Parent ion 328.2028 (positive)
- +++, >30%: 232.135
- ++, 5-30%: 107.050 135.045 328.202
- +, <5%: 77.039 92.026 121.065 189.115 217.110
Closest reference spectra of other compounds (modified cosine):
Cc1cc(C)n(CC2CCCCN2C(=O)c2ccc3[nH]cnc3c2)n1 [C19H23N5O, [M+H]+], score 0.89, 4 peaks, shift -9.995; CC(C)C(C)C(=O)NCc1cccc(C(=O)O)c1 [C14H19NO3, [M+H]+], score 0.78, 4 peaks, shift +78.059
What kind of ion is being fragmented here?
[M+H]+
Molecular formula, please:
C19H25N3O2
Proposed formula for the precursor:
C19H26N3O2+
Give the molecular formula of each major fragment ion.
232.135 C14H18NO2+; 135.045 C8H7O2+; 107.050 C7H7O+; 77.039 C6H5+
What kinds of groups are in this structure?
amide, methoxy, benzene ring, piperidine, pyrazole
Report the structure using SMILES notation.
c1(C)cc(C)n(CC2CCCCN2C(=O)c2cccc(OC)c2)n1
Instrument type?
Bruker timsTOF Pro 2
CE:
20/40/60 eV combined
CCS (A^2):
179.8
